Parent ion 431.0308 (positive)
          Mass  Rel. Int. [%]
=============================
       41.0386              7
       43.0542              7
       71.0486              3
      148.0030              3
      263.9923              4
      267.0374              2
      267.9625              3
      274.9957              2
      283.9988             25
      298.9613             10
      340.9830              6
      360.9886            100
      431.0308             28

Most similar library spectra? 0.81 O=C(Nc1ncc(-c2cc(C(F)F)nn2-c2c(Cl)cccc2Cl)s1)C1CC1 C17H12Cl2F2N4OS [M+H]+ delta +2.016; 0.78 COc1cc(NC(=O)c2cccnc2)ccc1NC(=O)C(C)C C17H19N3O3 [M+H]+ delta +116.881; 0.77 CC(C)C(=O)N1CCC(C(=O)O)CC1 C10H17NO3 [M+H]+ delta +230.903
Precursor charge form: [M+H]+
Predicted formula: C17H14Cl2F2N4OS
How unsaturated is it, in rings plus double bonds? 11
Name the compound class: Azoles / Pyrazoles
Annotated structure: CC(C)C(=O)Nc1ncc(-c2cc(C(F)F)nn2-c2c(Cl)cccc2Cl)s1
Identified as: BMS-5
MS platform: Orbitrap ID-X
Collision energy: stepped or merged NCE 20/30/60
